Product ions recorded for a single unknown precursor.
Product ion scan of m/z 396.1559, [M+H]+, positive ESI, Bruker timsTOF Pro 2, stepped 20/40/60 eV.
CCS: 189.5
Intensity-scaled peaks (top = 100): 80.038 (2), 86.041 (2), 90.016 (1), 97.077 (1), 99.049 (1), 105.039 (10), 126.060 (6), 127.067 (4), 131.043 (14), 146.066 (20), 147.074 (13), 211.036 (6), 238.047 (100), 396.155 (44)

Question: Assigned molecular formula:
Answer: C19H23F2N3O2S
Question: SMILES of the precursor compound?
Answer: CCc1ccc(C2=CCN(S(=O)(=O)c3c(C(F)F)c(C)nn3C)CC2)cc1
